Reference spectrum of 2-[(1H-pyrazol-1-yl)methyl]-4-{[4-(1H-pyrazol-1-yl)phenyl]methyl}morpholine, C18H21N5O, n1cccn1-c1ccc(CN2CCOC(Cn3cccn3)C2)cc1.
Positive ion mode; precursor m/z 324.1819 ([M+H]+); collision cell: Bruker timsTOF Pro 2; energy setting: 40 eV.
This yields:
127.0546: 3 C10H7+
128.0626: 6 C10H8+
130.0656: 6 C9H8N+
157.0767: 100 C10H9N2+
Ion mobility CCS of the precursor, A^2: 177.2
